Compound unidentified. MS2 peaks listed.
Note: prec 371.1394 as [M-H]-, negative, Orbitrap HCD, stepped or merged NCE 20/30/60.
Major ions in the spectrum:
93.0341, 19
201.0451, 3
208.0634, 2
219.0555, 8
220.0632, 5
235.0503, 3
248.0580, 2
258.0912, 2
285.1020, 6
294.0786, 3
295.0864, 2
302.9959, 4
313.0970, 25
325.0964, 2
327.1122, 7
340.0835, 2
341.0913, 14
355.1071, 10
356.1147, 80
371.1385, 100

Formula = C23H20N2O3
Groups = methoxy, aniline nitrogen, benzene ring, pyridine
Smiles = COc1cc2nccc(Nc3cccc(Oc4ccccc4)c3)c2cc1OC
